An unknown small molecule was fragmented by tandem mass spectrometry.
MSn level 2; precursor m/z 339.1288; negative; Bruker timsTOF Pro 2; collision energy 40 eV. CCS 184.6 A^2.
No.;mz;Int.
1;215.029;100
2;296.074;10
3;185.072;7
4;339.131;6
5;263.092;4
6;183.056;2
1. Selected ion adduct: [M-H]-
2. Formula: C18H20N4OS
3. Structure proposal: Cc1c(-c2ccccc2)[nH]c(SCc2nccn2C(C)C)nc1=O
